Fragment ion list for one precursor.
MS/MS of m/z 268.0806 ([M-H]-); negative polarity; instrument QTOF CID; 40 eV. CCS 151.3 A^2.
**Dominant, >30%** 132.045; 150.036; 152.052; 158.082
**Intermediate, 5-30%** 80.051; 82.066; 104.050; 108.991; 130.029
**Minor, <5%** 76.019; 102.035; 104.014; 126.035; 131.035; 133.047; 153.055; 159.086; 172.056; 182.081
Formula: C10H14F3NO4
Smiles: COCC1(C(=O)O)CCCN1C(=O)CC(F)(F)F
Name: 2-(methoxymethyl)-1-(3,3,3-trifluoropropanoyl)pyrrolidine-2-carboxylic acid
